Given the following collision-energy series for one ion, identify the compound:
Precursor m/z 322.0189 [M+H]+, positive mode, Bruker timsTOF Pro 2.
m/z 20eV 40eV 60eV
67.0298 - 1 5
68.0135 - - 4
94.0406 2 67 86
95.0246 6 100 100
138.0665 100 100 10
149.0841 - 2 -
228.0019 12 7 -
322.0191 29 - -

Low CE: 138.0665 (C6H8N3O+) most intense. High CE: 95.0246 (C4H3N2O+) most intense.
Question: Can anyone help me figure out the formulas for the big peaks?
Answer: 228.0019 C9H11BrNO+, 138.0665 C6H8N3O+, 95.0246 C4H3N2O+, 94.0406 C4H4N3+
Question: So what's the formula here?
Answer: C13H12BrN3O2
Question: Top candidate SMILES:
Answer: O=C(c1cnc[nH]1)N1CCOc2ccc(Br)cc2C1
